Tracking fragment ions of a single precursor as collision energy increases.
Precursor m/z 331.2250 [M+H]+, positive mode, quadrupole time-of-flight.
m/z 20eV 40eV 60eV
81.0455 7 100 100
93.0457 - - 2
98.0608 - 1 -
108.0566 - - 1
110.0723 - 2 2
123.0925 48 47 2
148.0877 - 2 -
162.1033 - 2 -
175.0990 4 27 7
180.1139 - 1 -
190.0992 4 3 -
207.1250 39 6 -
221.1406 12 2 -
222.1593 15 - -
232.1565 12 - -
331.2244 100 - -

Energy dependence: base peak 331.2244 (C17H27N6O+) at low CE -> 81.0455 (C4H5N2+) at high CE.
Top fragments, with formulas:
222.1593 C12H20N3O+, 221.1406 C11H17N4O+, 207.1250 C10H15N4O+, 175.0990 C9H11N4+, 123.0925 C7H11N2+, 81.0455 C4H5N2+
Based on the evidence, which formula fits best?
C17H26N6O
Connectivity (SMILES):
COC1CC(c2nc(C3CC3)n[nH]2)N(Cc2ccnn2C(C)C)C1
